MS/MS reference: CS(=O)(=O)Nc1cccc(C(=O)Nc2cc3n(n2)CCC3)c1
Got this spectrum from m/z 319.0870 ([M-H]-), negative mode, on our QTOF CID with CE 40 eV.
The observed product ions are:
S (above 30% of base peak)	319.0864 [C14H15N4O3S-]; 241.1109 [C13H13N4O-]; 240.1030 [C13H12N4O-]
M (5-30%)	239.0983; 239.0907; 213.0898; 148.0526 [C7H6N3O-]; 135.0567 [C7H7N2O-]; 91.0432 [C6H5N-]; 76.9713 [CHO2S-]
W (below 5%)	215.0947 [C11H11N4O-]; 215.0918; 169.0211; 160.0509; 122.0403; 107.0606 [C6H7N2-]; 90.0362 [C6H4N-]; 63.9642 [O2S-]
CCS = 182.9
